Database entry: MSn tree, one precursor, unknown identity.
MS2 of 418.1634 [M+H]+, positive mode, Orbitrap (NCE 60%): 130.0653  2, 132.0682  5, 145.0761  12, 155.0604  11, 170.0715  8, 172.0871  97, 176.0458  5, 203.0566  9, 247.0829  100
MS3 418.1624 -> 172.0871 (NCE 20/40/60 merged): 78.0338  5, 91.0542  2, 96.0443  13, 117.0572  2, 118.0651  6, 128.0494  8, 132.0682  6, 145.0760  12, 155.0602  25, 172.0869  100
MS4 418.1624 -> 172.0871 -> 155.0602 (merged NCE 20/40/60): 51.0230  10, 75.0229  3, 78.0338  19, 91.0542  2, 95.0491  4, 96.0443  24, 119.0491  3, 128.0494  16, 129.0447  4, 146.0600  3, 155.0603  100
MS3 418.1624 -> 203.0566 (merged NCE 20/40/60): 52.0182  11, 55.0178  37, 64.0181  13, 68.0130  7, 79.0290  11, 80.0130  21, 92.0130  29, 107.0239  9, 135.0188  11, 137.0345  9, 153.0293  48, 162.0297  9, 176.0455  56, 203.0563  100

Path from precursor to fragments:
C21H20N7O3+ -(C11H10N4O3)-> C10H10N3+ -(H3N)-> C10H7N2+
C21H20N7O3+ -(C12H13N3O)-> C9H7N4O2+
formula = C21H19N7O3
class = Pyridines and derivatives / Bipyridines and oligopyridines
smiles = c1cc(-c2cccc(C(=O)Nc3cnc4nc(N5CCOCC5)oc4c3)n2)cnc1N
